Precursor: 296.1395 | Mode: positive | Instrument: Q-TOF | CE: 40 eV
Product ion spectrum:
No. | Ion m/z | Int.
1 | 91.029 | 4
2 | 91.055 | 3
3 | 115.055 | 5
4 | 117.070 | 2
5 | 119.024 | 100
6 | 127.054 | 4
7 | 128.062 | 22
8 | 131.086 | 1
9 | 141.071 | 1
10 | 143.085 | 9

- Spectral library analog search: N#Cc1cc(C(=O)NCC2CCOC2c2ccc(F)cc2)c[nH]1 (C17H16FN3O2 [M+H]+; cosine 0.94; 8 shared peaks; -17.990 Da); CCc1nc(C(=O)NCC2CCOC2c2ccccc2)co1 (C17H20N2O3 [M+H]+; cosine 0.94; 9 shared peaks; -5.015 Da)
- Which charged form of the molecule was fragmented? [M+H]+
- Computed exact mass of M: 295.1321
- Molecular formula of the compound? C17H17N3O2
- Major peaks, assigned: 143.085 C11H11+; 128.062 C10H8+; 127.054 C10H7+; 119.024 C6H3N2O+; 115.055 C9H7+; 91.055 C7H7+; 91.029 C5H3N2+
- To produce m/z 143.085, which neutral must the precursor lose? C6H7N3O2
- 2D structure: N#Cc1cc(C(=O)NCC2CCOC2c2ccccc2)c[nH]1
